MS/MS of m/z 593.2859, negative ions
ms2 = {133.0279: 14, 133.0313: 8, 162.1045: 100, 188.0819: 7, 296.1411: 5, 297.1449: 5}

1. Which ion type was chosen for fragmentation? [2M-H]-
2. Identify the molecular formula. C17H19N3O2
3. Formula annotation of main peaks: 296.1411 C17H18N3O2-, 188.0819 C10H10N3O-, 162.1045 C9H12N3-, 133.0313 C8H5O2-
4. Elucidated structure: Cc1ccnc(C(NC(=O)Cc2ccc(O)cc2)C2CC2)n1
5. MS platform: Bruker timsTOF Pro 2
6. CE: 60 eV
7. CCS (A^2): 237.6
